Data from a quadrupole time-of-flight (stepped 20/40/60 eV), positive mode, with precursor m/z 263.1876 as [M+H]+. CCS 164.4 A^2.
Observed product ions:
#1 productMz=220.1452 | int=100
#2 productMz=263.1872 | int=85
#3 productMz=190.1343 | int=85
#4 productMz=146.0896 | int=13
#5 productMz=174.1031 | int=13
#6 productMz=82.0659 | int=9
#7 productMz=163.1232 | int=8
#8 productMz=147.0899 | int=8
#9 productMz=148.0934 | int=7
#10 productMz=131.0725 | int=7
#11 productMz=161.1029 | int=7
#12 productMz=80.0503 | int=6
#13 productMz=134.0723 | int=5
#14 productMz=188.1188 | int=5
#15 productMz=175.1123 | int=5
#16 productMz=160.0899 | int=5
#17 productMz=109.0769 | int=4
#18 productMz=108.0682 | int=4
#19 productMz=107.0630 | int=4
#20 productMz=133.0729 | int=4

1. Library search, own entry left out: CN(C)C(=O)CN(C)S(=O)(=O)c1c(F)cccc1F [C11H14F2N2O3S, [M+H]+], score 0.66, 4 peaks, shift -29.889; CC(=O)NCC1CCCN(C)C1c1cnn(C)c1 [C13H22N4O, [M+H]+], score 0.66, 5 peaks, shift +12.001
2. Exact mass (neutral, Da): 262.1794
3. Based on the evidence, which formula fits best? C14H22N4O
4. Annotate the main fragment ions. 220.1452 C12H18N3O+; 190.1343 C11H16N3+; 174.1031 C10H12N3+; 82.0659 C5H8N+; 80.0503 C5H6N+
5. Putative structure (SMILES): CC1CN(c2ncnc3c2CN(C)CC3)CC1CO
6. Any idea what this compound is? rac-[(3R,4R)-4-methyl-1-{6-methyl-5H,6H,7H,8H-pyrido[4,3-d]pyrimidin-4-yl}pyrrolidin-3-yl]methanol
